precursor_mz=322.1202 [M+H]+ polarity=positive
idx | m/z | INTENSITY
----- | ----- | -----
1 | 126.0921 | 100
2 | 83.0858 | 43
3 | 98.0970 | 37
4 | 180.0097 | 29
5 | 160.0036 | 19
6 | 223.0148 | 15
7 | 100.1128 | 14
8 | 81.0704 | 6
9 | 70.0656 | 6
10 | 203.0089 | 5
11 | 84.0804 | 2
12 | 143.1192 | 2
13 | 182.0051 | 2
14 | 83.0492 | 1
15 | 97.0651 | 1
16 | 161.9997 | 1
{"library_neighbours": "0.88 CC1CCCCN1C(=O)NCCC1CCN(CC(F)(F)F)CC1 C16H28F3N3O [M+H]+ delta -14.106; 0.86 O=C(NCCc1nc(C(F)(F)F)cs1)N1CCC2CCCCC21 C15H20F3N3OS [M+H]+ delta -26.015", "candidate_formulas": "C13H18F3N3OS (+2.0 ppm), C18H15F4N (-3.5 ppm), C11H20F4NO3P (+3.8 ppm), C13H24ClN3S2 (+9.1 ppm); 52 CHNOPSFCl formulas within 10 ppm", "formula": "C13H18F3N3OS", "rdbe": "5", "smiles": "O=C(NCCc1nc(C(F)(F)F)cs1)N1CCCCCC1", "name": "N-{2-[4-(trifluoromethyl)-1,3-thiazol-2-yl]ethyl}azepane-1-carboxamide", "instrument": "Bruker timsTOF Pro 2", "collision_energy": "40 eV", "ccs": "167.4"}
